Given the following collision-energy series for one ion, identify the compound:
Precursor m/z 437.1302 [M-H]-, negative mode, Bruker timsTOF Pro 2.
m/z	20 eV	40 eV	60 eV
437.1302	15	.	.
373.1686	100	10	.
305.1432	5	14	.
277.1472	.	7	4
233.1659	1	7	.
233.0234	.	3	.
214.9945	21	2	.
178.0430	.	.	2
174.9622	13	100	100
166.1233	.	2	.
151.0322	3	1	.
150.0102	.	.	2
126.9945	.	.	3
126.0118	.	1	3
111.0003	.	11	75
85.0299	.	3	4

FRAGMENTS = 214.9945 C9H8ClO2S-, 174.9622 C6H4ClO2S-, 111.0003 C6H4Cl-
FORMULA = C21H27ClN2O4S
SMILES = O=C1C(NC(=O)C2(S(=O)(=O)c3ccc(Cl)cc3)CC2)CCCN1C1CCCCC1
NAME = 1-(4-chlorobenzenesulfonyl)-N-(1-cyclohexyl-2-oxopiperidin-3-yl)cyclopropane-1-carboxamide
